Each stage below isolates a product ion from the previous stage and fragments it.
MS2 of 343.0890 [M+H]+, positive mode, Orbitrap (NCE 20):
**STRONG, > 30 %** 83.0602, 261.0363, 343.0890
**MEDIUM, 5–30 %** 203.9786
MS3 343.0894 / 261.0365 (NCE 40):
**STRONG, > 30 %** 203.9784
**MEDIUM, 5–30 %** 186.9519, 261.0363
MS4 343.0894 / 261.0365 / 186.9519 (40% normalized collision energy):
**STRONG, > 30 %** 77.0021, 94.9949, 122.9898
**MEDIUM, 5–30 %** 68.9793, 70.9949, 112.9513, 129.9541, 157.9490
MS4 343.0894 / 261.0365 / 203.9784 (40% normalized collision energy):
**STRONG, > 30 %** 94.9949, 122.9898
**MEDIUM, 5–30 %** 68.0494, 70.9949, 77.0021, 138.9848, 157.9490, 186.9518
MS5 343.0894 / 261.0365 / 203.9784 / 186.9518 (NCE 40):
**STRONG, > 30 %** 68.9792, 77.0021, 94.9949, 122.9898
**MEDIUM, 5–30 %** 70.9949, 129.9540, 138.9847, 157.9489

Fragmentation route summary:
C13H19N4O3S2+, minus C4H6N2 gives C9H13N2O3S2+, minus C3H10N2 gives C6H3O3S2+
C13H19N4O3S2+, minus C4H6N2 gives C9H13N2O3S2+, minus C3H7N gives C6H6NO3S2+, minus H3N gives C6H3O3S2+
Question: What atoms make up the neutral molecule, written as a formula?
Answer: C13H18N4O3S2
Question: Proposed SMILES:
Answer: Cc1cc(S(N)(=O)=O)sc1C(=O)NCCCn1ccnc1C
